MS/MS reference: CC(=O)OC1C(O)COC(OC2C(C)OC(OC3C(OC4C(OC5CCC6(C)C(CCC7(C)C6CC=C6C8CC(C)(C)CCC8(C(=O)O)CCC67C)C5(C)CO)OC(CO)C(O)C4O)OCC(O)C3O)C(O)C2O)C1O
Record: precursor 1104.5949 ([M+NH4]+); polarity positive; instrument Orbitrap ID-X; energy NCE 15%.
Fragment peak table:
m_z <- c(111.0436, 145.0499, 205.0710, 243.0866, 265.0941, 279.1078, 301.0933, 315.1079, 337.1136, 351.1290, 437.3421, 455.3524, 483.1706)
intensity <- c(10, 9, 100, 8, 7, 61, 10, 9, 100, 47, 28, 43, 8)
ann <- c("C6H7O2+", "C6H9O4+", "C8H13O6+", "C11H15O6+", NA, "C11H19O8+", "C13H17O8+", "C14H19O8+", "C13H21O10+", "C14H23O10+", "C30H45O2+", "C30H47O3+", "C19H31O14+")
